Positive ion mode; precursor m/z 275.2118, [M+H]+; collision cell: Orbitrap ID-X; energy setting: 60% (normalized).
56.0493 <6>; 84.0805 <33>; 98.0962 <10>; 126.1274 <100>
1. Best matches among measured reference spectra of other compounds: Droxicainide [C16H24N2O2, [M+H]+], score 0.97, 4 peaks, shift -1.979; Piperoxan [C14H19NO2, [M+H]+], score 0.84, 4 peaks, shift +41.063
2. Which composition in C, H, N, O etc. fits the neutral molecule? C17H26N2O
3. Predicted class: Amino acids, peptides, and analogues
4. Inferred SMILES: CCCN1CCCCC1C(=O)Nc1c(C)cccc1C
5. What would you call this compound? Ropivacaine
